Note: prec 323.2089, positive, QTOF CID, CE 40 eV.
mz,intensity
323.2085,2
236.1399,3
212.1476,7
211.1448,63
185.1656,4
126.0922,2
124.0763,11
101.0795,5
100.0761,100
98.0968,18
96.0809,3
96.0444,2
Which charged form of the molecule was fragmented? [M+H]+. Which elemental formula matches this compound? C16H26N4O3. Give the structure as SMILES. O1CCN(CC2CCCN(C(=O)NCc3cc(C)no3)C2)CC1. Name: N-[(3-methyl-1,2-oxazol-5-yl)methyl]-3-[(morpholin-4-yl)methyl]piperidine-1-carboxamide.
